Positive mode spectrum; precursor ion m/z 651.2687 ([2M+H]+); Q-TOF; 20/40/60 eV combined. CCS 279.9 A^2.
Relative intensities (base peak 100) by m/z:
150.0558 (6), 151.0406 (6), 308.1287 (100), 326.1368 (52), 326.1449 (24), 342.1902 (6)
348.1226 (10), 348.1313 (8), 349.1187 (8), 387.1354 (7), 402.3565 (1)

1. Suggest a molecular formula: C19H19NO4
2. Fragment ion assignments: 326.1368 C19H20NO4+, 308.1287 C19H18NO3+, 151.0406 C8H7O3+, 150.0558 C8H8NO2+
3. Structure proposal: O(C)c1cc(NC(=O)C2CCCc3ccccc32)ccc1C(=O)O
4. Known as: 2-methoxy-4-(1,2,3,4-tetrahydronaphthalene-1-amido)benzoic acid
